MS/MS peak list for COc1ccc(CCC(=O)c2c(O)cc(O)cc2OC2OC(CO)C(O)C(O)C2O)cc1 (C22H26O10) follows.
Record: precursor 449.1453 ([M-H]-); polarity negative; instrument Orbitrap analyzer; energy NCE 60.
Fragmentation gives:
254.0578 28 C15H10O4-
193.0501 136 C10H9O4-
189.0552 22 C11H9O3-
181.0504 999 C9H9O4-
178.0269 47 C9H6O4-
166.0270 528 C8H6O4-
165.0192 71 C8H5O4-
152.0114 124 C7H4O4-
139.0400 37 C7H7O3-
124.0165 55 C6H4O3-
93.0345 168 C6H5O-
83.0137 176 C4H3O2-
